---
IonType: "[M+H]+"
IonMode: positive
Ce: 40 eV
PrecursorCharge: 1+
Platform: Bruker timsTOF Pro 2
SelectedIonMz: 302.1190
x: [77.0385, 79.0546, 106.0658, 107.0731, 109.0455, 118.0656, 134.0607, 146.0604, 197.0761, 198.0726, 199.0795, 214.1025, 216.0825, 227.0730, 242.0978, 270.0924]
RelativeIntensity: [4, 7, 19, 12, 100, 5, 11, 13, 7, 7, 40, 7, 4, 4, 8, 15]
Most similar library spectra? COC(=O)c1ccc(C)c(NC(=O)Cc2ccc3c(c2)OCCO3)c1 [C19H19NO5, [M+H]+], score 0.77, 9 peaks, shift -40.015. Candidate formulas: C17H16FNO3 (+1.0 ppm), C14H21Cl2N3 (+1.6 ppm), C7H14F3N7O3 (+2.3 ppm), C8H21FN5O2PS (-6.8 ppm); 41 CHNOPSFCl formulas within 10 ppm. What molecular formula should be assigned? C17H16FNO3. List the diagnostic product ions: 109.0455 = fluorobenzyl; 77.0385 = phenyl. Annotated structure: c1(F)ccc(CC(=O)Nc2cc(C(=O)OC)ccc2C)cc1.
